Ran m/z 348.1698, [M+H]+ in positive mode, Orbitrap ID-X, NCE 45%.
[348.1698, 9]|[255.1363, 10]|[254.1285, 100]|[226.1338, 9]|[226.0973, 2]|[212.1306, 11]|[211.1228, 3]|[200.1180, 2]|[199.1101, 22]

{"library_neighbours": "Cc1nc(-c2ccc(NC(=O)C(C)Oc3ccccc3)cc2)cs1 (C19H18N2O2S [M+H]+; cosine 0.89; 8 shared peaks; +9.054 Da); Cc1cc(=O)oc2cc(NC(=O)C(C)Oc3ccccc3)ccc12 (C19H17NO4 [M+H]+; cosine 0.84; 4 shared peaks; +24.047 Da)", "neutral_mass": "347.1634", "candidate_formulas": "C18H25ClF3N (-0.7 ppm), C21H21N3O2 (-2.5 ppm), C14H21N9S (-4.4 ppm), C19H20F3N3 (+4.6 ppm); 24 CHNOPSFCl formulas within 5 ppm", "formula": "C21H21N3O2", "fragments": "254.1285 C15H16N3O+, 226.1338 C14H16N3+, 199.1101 C12H13N3+", "smiles": "O(c1ccccc1)C(C)C(=O)Nc1cccc(-c2cnc3n2CCC3)c1"}
